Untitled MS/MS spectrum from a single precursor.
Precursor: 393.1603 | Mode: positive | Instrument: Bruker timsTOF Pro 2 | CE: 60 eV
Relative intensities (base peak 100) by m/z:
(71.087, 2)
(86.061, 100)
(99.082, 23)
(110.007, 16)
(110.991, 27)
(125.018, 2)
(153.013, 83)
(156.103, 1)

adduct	[M+H]+
formula	C18H24N4O4S
name	3,3-dimethyl-N-(2-oxo-2-{3-[5-(thiophen-2-yl)-1,3,4-oxadiazol-2-yl]morpholin-4-yl}ethyl)butanamide
smiles	CC(C)(C)CC(=O)NCC(=O)N1CCOCC1c1nnc(-c2cccs2)o1
